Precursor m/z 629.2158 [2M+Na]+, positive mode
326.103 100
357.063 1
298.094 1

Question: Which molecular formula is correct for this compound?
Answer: C14H14FN5O2
Question: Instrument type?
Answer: Bruker timsTOF Pro 2
Question: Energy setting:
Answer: 20 eV
Question: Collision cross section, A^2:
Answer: 246.0
